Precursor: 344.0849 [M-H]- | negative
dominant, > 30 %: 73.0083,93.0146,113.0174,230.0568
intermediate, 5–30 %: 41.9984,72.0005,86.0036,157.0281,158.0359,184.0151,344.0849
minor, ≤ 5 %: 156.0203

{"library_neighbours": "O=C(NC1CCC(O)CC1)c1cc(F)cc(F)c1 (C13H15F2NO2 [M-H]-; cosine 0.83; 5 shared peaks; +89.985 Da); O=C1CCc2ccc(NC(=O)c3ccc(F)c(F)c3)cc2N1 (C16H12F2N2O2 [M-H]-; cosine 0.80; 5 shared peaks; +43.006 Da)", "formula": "C17H13F2N3O3", "diagnostic_ions": "41.9984 = cyanate", "groups": "ester, amide, benzene ring, pyridine, pyrazole, aryl fluoride", "smiles": "CCOC(=O)c1cnn2ccc(NC(=O)c3c(F)cccc3F)cc12", "instrument": "Orbitrap ID-X, MSn scans merged into one pseudo-MS2", "collision_energy": "stepped or merged NCE 20/30/40/60"}
